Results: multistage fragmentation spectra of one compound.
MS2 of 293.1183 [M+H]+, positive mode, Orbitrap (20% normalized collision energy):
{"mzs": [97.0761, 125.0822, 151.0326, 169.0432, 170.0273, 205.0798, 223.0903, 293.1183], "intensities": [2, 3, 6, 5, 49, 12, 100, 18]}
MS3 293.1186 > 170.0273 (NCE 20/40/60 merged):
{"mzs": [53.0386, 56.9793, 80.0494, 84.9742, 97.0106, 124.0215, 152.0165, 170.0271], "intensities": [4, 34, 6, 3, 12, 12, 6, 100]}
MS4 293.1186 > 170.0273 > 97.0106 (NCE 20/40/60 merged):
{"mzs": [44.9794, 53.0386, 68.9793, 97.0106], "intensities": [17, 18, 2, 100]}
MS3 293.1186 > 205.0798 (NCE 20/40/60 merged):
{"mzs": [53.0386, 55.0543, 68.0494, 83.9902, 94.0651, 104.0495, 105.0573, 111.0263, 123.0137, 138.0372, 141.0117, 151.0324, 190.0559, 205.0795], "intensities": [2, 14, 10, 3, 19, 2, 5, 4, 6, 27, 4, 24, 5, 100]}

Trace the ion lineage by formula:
C12H17N6OS+ -(CH4N4O)-> C11H13N2S+
Chemical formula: C12H16N6OS. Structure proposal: C1(c2nc(C(=O)NC(c3nn[nH]n3)C(C)C)cs2)CC1.
